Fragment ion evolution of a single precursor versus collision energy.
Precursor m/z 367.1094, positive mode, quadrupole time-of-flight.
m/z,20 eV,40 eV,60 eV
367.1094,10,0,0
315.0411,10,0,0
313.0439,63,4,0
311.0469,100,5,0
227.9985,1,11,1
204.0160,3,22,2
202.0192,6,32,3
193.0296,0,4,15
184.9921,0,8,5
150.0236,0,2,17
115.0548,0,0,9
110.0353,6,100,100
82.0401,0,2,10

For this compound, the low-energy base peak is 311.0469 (C13H13Cl2N4O+) and the high-energy base peak is 110.0353 (C4H4N3O+).
Q: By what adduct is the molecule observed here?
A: [M+H]+
Q: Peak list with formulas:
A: 311.0469 C13H13Cl2N4O+, 227.9985 C10H8Cl2NO+, 202.0192 C9H10Cl2N+, 150.0236 C9H7Cl+, 110.0353 C4H4N3O+, 82.0401 C3H4N3+
Q: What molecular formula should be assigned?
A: C17H20Cl2N4O
Q: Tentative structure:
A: CC(C)(C)n1cc(NC(=O)N2CCc3c(Cl)cc(Cl)cc3C2)cn1
Q: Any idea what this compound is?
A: N-(1-tert-butyl-1H-pyrazol-4-yl)-5,7-dichloro-1,2,3,4-tetrahydroisoquinoline-2-carboxamide
